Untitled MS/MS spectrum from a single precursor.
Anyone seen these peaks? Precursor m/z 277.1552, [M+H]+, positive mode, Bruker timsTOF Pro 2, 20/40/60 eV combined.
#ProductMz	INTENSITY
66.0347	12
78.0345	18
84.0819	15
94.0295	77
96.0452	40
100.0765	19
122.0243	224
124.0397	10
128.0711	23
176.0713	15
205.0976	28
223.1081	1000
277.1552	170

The [M+H]+ assignment implies a neutral mass of 277.1552 - 1.0073 = 276.1479 Da.
13 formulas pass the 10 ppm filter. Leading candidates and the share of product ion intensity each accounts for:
C15H20N2O3 +1.9 ppm, 88%
C13H22F2N2S +2.7 ppm, 68%
C10H21ClN6O +5.0 ppm, 24%
C9H21N6O2P +5.7 ppm, 29%
Note: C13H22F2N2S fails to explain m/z 122.0243, but C15H20N2O3 accounts for it as C6H4NO2+.
Taking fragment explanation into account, C15H20N2O3 ranks highest (+1.9 ppm; RDBE 7).
So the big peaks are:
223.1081 C11H15N2O3+, loss of C4H6
122.0243 C6H4NO2+, loss of C9H17NO
96.0452 C5H6NO+, loss of C10H15NO2
94.0295 C5H4NO+, loss of C10H17NO2
The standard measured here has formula C15H20N2O3 and structure O=C(c1ccnc(OC2CCC2)c1)N1CCC(CO)C1.
The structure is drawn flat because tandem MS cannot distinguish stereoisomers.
